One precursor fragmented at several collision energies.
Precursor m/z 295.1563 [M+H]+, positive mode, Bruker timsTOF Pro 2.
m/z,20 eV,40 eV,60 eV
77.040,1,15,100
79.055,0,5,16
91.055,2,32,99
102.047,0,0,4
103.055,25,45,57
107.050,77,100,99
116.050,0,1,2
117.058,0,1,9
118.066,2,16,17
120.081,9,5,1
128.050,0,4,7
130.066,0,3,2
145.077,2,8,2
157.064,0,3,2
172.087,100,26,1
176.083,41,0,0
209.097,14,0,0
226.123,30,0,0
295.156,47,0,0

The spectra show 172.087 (C10H10N3+) as the strongest signal at low energy, with 77.040 (C6H5+) taking its place at high energy.
fragments: 226.123 C15H16NO+, 209.097 C15H13O+, 172.087 C10H10N3+, 118.066 C8H8N+, 107.050 C7H7O+, 103.055 C8H7+, 91.055 C7H7+, 79.055 C6H7+
formula: C17H18N4O
smiles: c1ccccc1C(Cn1cncn1)NCc1cccc(O)c1
